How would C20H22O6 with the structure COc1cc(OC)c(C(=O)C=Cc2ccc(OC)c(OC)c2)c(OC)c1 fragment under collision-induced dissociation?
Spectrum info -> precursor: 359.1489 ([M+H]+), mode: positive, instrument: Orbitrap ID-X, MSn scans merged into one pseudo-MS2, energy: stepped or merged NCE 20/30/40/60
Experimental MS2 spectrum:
peak 195.065 I=100
peak 152.047 I=53
peak 137.023 I=49
peak 191.071 I=47
peak 163.076 I=25
peak 53.039 I=24
peak 180.042 I=21
peak 91.054 I=19
peak 148.052 I=15
peak 79.018 I=13
peak 81.034 I=12
peak 96.057 I=10
peak 119.049 I=9
peak 155.034 I=9
peak 77.039 I=8
peak 359.150 I=8
